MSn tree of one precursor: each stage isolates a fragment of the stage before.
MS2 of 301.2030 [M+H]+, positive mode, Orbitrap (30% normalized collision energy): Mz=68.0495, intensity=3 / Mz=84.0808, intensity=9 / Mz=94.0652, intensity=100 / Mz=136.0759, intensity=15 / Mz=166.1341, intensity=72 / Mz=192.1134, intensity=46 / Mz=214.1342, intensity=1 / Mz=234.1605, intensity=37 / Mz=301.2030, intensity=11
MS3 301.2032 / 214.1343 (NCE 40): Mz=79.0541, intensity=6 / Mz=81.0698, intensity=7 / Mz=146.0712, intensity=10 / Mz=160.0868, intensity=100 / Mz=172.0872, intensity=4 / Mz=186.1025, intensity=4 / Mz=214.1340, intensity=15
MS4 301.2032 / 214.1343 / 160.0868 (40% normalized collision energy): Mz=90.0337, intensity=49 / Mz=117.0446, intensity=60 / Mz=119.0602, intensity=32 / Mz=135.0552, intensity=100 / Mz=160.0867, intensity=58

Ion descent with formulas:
C17H25N4O+, minus C4H9NO gives C13H16N3+, minus C4H6 gives C9H10N3+
formula: C17H24N4O
smiles: CC(CC(=O)N1CCC(c2ccnn2C)CC1)n1cccc1
